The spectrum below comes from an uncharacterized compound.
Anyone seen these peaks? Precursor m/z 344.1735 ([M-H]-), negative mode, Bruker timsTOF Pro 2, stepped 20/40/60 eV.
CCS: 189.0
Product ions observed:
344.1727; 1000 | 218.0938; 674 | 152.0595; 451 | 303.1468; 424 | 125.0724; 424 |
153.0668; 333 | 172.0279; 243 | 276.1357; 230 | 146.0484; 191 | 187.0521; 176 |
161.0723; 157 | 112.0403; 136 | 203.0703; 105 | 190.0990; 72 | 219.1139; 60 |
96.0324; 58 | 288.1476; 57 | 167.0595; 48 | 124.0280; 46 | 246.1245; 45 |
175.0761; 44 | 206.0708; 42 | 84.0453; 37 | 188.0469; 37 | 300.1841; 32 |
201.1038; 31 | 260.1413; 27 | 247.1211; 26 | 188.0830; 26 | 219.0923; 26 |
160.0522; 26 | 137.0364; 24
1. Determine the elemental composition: C17H23N5O3
2. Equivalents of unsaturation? 9
3. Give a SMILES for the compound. CCc1onc(C)c1NC(=O)C1CC(=O)N(C)C1c1cnn(C)c1C
